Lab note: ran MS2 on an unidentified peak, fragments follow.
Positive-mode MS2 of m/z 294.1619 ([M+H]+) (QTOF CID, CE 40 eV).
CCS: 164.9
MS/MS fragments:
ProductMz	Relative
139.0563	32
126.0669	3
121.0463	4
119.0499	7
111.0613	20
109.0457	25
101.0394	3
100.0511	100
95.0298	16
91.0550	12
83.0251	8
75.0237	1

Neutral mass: 293.1540
Major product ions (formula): 139.0563 C8H8FO+, 111.0613 C7H8F+, 109.0457 C7H6F+, 100.0511 C3H6N3O+, 95.0298 C6H4F+
If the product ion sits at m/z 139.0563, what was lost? C7H13N3O
Candidate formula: C15H20FN3O2
What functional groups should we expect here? benzene ring, aryl fluoride
Structure, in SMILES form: c1cc(F)cc(OCCn2c(C)nn(C(C)(C)C)c2=O)c1
Identified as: 1-tert-butyl-4-[2-(3-fluorophenoxy)ethyl]-3-methyl-4,5-dihydro-1H-1,2,4-triazol-5-one
